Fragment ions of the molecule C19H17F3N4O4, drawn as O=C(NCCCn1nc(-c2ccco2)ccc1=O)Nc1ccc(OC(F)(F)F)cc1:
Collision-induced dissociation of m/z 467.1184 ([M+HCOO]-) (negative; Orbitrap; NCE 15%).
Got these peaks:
S (> 30 %): 176.032,421.112
M (5–30 %): 44.998,161.035
